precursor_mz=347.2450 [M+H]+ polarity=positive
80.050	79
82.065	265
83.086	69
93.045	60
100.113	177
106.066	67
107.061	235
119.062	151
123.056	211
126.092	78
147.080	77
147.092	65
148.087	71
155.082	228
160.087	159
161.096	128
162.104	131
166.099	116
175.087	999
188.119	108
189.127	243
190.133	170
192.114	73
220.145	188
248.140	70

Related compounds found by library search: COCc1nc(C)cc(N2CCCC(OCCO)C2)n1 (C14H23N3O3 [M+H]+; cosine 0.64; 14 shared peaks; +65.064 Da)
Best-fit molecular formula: C19H30N4O2
Anyone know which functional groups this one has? amide, methoxy, piperidine, pyrimidine
Structure, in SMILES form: COCc1nc(C)cc(N2CCCC(C(=O)N3CCC(C)CC3)C2)n1
Which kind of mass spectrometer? Bruker timsTOF Pro 2
CE: 60 eV
Collision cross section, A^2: 190.5
